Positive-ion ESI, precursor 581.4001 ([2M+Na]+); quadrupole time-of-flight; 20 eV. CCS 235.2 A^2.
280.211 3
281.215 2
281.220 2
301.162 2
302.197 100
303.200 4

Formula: C14H25N5O
